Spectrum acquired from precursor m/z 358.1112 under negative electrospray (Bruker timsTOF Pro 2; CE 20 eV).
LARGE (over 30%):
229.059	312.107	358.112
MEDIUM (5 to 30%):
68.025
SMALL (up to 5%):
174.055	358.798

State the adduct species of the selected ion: [M+HCOO]-
If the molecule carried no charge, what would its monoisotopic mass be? 313.1150
Molecular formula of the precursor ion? C14H15F3N5O3-
Peak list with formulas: 312.107 C13H13F3N5O-; 229.059 C10H8F3N2O-; 68.025 C2H2N3-
Give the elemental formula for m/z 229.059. C10H8F3N2O-
Which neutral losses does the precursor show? CH2O2 (formic acid from the adduct) to 312.107
Provide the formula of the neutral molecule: C13H14F3N5O
What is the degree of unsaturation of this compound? 8
Detected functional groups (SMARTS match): alcohol; pyridine; pyrrolidine; trifluoromethyl
Please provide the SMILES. OC1(Cn2ccnn2)CCN(c2ccc(C(F)(F)F)cn2)C1
